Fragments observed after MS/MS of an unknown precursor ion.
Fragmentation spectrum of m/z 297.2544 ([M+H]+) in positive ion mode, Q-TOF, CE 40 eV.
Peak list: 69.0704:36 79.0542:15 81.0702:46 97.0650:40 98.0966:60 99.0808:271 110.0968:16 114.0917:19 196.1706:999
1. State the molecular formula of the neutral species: C17H32N2O2
2. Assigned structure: CCN(CC)C(=O)C1(NCC2CCOCC2)CCCCC1
